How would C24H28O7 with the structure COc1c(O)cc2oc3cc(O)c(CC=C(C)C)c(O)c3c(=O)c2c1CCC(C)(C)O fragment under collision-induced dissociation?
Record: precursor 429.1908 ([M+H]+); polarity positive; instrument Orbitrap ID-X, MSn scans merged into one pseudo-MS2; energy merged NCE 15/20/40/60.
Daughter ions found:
271.0601:23 272.0680:13 284.0317:36 285.0394:7 297.0393:15 299.0551:40 307.0602:11 322.0834:7 325.0705:7 337.1072:6 355.1174:100 411.1804:37
